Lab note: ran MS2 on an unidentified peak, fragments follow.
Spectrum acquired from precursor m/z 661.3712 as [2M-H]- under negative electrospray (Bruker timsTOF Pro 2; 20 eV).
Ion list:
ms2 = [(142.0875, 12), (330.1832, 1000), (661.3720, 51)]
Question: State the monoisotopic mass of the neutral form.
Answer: 331.1896
Question: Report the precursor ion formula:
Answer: C36H49N6O6-
Question: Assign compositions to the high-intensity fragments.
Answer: 330.1832 C18H24N3O3-
Question: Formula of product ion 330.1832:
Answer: C18H24N3O3-
Question: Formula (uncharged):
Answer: C18H25N3O3
Question: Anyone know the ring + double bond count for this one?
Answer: 8
Question: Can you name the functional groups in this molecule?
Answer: carboxylic acid; urea; pyridine
Question: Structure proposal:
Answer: c1(C(NC(=O)NC2CCC(C(=O)O)CC2)C2CCC2)ccccn1
